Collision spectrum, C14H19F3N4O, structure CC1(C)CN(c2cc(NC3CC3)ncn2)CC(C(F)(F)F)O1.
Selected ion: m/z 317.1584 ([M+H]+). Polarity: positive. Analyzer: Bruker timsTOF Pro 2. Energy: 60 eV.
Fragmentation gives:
MZ <- c(80.0500, 95.0483, 107.0609, 108.0585, 120.0577, 122.0676, 123.0697, 134.0734, 135.0706, 136.0870, 147.0676, 149.0827, 161.0327, 163.0982, 179.0429, 189.1141)
abundance <- c(9, 17, 17, 13, 12, 11, 19, 9, 29, 10, 20, 25, 16, 100, 24, 11)
Ion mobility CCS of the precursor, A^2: 174.6
